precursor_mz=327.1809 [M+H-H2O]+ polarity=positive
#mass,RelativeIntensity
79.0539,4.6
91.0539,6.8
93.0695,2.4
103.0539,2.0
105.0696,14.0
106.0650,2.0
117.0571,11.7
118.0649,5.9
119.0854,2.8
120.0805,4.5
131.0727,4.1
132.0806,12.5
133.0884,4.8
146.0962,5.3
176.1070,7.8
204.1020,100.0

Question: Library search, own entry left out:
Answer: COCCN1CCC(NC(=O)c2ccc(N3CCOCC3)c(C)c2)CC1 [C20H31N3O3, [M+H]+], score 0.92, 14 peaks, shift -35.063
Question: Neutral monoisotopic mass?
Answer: 344.1848
Question: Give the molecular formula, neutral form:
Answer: C18H24N4O3
Question: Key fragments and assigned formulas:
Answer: 204.1020 C12H14NO2+, 176.1070 C11H14NO+, 132.0806 C9H10N+, 117.0571 C8H7N+, 91.0539 C7H7+
Question: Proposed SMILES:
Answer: Cc1cc(C(=O)NCC(O)c2ccnn2C)ccc1N1CCOCC1
Question: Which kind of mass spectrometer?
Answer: Orbitrap ID-X
Question: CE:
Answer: NCE 60
